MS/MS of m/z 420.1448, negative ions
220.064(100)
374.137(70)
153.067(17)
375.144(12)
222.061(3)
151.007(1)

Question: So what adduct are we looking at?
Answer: [M+HCOO]-
Question: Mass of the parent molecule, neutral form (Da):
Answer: 375.1462
Question: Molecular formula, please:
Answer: C18H22ClN5O2
Question: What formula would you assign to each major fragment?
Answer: 375.144 C18H22ClN5O2-, 374.137 C18H21ClN5O2-, 220.064 C11H11ClN3-, 153.067 C7H9N2O2-
Question: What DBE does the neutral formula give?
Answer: 10
Question: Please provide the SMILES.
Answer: CC1CCNC(=O)C1NC(=O)N1CCN(c2ccc(C#N)cc2Cl)CC1
Question: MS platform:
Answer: Bruker timsTOF Pro 2
Question: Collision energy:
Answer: 20 eV
Question: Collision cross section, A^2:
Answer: 214.5
